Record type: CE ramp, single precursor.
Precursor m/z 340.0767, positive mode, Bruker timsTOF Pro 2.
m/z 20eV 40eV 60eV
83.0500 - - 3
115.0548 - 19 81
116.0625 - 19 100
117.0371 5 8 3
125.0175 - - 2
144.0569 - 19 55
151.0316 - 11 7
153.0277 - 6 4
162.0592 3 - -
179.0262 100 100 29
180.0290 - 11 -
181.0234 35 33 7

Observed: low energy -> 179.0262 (C10H8ClO+) base peak; high energy -> 116.0625 (C9H8+) base peak.
Q: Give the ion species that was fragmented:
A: [M+H]+
Q: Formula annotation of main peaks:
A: 179.0262 C10H8ClO+; 151.0316 C9H8Cl+; 116.0625 C9H8+; 115.0548 C9H7+
Q: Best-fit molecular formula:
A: C16H18ClNO3S
Q: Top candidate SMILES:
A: CC(NC(=O)C1(O)CCSCC1)c1cc2cc(Cl)ccc2o1
